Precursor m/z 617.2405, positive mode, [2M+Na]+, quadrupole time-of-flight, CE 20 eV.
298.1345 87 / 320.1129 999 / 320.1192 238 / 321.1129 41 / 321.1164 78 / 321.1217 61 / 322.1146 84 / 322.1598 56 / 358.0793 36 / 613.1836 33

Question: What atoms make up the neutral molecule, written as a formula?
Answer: C12H19N5O2S
Question: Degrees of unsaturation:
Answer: 6
